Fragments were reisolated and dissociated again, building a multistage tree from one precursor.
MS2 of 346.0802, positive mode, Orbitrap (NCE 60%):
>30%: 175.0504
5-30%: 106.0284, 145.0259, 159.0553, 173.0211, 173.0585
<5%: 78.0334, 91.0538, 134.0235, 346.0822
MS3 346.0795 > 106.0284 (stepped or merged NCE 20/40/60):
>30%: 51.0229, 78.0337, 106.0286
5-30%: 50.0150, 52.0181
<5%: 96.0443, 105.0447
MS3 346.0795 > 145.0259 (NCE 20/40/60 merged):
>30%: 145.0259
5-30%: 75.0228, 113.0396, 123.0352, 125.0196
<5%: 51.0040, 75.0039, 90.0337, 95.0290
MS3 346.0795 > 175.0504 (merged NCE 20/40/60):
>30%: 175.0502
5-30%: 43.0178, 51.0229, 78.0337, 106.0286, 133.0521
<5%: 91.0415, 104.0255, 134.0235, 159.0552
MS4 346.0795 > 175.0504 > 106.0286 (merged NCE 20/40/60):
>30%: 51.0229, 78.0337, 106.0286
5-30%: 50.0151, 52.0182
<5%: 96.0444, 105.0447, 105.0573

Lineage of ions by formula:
C17H11F3N3O2+ -(C10H7N3O2)-> C7H4F3+
Adduct	[M+H]+
Formula	C17H10F3N3O2
Name	2-methyl-5-{5-[2-(trifluoromethyl)phenyl]-1,2,4-oxadiazol-3-yl}-1,3-benzoxazole
Smiles	Cc1nc2cc(-c3noc(-c4ccccc4C(F)(F)F)n3)ccc2o1
